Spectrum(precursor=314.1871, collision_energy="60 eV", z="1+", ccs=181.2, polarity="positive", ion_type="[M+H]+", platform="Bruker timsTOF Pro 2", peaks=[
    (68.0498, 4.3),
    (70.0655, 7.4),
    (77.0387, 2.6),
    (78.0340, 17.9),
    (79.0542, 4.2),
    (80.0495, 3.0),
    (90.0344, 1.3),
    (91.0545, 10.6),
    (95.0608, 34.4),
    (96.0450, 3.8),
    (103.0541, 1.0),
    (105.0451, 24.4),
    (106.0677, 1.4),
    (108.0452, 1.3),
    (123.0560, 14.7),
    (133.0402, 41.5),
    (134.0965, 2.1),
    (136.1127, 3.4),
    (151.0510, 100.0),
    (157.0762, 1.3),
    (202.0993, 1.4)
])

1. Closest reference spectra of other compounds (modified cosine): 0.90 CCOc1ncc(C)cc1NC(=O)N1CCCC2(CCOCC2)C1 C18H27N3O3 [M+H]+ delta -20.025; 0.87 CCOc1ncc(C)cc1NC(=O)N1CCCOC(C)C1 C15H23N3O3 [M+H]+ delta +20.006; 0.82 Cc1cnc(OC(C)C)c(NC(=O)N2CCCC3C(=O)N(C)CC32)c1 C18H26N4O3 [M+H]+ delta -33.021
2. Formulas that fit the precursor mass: C15H24FN3O3 (-1.1 ppm), C18H23N3O2 (+2.5 ppm), C12H25F2N3O4 (-4.8 ppm); 25 CHNOPSFCl formulas within 10 ppm
3. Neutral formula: C18H23N3O2
4. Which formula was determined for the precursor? C18H24N3O2+
5. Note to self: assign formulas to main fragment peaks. 151.0510 C7H7N2O2+; 133.0402 C7H5N2O+; 95.0608 C5H7N2+
6. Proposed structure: CCOc1ncc(C)cc1NC(=O)N1CC2C3C=CC(C3)C2C1
